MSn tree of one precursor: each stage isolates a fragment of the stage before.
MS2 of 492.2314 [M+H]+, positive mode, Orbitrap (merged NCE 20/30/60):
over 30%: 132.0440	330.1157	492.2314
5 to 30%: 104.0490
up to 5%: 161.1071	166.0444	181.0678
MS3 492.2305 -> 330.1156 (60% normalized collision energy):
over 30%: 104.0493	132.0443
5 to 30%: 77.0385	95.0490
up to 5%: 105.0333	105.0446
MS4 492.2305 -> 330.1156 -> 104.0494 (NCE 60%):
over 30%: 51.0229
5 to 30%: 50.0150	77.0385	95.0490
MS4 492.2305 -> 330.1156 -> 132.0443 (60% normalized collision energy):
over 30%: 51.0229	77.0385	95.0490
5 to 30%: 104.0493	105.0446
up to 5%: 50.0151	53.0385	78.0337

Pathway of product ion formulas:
C28H34N3O3S+ -(C10H14N2)-> C18H20NO3S+ -(C11H14O3S)-> C7H6N+
C28H34N3O3S+ -(C10H14N2)-> C18H20NO3S+ -(C10H14O2S)-> C8H6NO+
Formula	C28H33N3O3S
Smiles	CC(C)(C)c1ccc(S(=O)(=O)NCc2ccc(C(=O)N3CCN(c4ccccc4)CC3)cc2)cc1
